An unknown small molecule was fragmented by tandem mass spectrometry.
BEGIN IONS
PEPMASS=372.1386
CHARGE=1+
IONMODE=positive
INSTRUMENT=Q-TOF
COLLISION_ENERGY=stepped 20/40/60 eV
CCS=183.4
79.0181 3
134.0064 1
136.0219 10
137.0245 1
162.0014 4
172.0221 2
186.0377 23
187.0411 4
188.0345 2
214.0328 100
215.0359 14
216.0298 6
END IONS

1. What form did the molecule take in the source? [M+H]+
2. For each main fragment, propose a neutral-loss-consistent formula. 214.0328 C12H8NOS+, 186.0377 C11H8NS+, 136.0219 C7H6NS+
3. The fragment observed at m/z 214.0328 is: C12H8NOS+
4. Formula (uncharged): C19H21N3O3S
5. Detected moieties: amide, secondary amine, benzene ring, morpholine, furan, thiazole
6. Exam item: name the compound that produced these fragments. 3-({[5-(1,3-benzothiazol-2-yl)furan-2-yl]methyl}amino)-1-(morpholin-4-yl)propan-1-one
7. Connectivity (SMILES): O=C(CCNCc1ccc(-c2nc3ccccc3s2)o1)N1CCOCC1
